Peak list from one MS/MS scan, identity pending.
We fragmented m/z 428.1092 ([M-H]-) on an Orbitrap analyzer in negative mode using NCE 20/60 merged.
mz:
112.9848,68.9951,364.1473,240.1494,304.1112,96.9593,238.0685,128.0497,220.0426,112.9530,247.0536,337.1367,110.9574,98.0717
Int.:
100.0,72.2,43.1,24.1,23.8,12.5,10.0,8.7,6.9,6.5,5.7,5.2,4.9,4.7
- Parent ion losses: O2S (sulfur dioxide) to 364.1473
- So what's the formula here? C21H23N3O3S2
- Molecular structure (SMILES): N1=C(N2CCCN(C(=O)Cc3cccs3)CC2)C(C)=C(c2ccccc2)S1(=O)=O
- Name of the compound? 1-[4-(4-METHYL-1,1-DIOXIDO-5-PHENYL-3-ISOTHIAZOLYL)-1,4-DIAZEPAN-1-YL]-2-(2-THIENYL)ETHANONE
